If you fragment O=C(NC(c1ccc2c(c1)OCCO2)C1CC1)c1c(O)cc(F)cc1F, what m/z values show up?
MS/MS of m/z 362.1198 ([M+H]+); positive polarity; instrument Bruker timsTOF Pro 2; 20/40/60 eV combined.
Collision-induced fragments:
high [> 30 %]: [206.118 [C12H16NO2+],189.091 [C12H13O2+]]
mid [5–30 %]: [157.010 [C7H3F2O2+],362.119 [C19H18F2NO4+],149.060,174.068,177.079 [C10H11NO2+],101.020 [C5H3F2+]]
low [≤ 5 %]: [145.066,117.070 [C9H9+],115.054 [C9H7+],70.065 [C4H8N+],118.041 [C8H6O+],121.053]
CCS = 183.4
